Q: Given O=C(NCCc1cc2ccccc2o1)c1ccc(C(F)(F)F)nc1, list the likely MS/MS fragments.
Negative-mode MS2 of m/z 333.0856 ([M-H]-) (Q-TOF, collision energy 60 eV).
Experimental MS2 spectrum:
strong (>30%): 131.0511 146.0234 [C6H3F3N-]
medium (5-30%): 130.0422 [C9H6O-] 68.9960 [CF3-] 76.0202
weak (<5%): 69.0007
CCS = 178.8
